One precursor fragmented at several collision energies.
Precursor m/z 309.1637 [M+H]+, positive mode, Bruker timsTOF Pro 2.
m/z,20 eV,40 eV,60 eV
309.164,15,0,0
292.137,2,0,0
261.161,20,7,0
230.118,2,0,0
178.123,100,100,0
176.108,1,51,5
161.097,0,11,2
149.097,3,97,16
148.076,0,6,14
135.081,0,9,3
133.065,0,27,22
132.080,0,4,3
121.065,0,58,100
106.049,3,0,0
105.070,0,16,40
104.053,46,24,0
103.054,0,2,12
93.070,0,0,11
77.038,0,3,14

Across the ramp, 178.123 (C11H16NO+) is the base peak at the low end and 121.065 (C8H9O+) at the high end.
- Suggest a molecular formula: C16H24N2O2S
- Give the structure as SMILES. CCOc1ccc2c(c1)CN(C(=O)C(N)CCSC)CC2
